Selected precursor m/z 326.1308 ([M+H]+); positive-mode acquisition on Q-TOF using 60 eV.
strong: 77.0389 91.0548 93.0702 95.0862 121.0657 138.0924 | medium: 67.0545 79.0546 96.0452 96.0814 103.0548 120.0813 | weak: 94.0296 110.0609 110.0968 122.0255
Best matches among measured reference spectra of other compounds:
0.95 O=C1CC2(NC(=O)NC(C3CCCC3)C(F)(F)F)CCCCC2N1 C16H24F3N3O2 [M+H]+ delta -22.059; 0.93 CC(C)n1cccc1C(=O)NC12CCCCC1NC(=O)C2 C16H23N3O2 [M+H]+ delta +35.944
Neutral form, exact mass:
325.1238
Top-ranked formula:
C15H17F2N3O3
Give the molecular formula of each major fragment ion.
103.0548 C8H7+, 95.0862 C7H11+, 93.0702 C7H9+, 91.0548 C7H7+, 77.0389 C6H5+
SMILES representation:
c1(C(=O)NC23CCCCC2NC(=O)C3)ccc(OC(F)F)nc1
Structure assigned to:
rac-N-[(3aR,7aS)-2-oxo-octahydro-1H-indol-3a-yl]-6-(difluoromethoxy)pyridine-3-carboxamide
